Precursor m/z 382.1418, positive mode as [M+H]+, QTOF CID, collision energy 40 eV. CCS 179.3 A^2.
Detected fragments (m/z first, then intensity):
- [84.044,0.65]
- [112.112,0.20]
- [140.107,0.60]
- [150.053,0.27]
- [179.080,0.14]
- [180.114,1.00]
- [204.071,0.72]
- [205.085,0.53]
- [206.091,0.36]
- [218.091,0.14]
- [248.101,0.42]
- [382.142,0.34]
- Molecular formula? C15H22F3N3O3S
- Give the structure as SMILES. Cc1nn(CC(F)(F)F)c(C)c1C1COCCN1S(=O)(=O)C1(C)CC1
